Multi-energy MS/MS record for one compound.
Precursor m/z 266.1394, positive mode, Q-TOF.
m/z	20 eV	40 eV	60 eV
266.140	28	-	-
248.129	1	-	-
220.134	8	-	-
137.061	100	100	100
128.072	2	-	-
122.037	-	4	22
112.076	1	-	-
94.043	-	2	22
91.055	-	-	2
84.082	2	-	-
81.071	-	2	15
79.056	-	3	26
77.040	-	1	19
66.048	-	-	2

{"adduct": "[M+H]+", "formula": "C14H19NO4", "smiles": "CCc1cc(C)c(C(=O)N2CCC(C)(C(=O)O)C2)o1"}
